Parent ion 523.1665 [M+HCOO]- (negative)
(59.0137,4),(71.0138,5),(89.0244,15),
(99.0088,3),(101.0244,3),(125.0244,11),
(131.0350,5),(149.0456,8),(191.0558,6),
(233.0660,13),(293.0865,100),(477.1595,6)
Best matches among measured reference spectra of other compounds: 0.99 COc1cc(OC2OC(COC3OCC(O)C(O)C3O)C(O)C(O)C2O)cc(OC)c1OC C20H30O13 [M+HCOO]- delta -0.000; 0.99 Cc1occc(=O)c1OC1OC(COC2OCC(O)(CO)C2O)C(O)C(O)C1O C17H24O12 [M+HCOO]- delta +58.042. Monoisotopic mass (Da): 478.1686. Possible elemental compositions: C18H26N10O2S2 (+0.3 ppm), C20H30O13 (-0.7 ppm), C17H27F5N4O4S (+2.0 ppm), C22H24F2N4O6 (+4.0 ppm); 160 CHNOPSFCl formulas within 5 ppm. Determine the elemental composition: C20H30O13. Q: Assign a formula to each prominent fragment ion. 293.0865 C11H17O9-; 233.0660 C9H13O7-; 89.0244 C3H5O3-. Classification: Organic oxygen compounds > Organooxygen compounds > Carbohydrates and carbohydrate conjugates. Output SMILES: COc1cc(OC2OC(COC3OCC(O)(CO)C3O)C(O)C(O)C2O)cc(OC)c1OC. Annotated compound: Kelampayoside A. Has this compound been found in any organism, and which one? Nauclea orientalis, Betula maximowicziana and 3 more. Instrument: Orbitrap ID-X. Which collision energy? 20% (normalized).
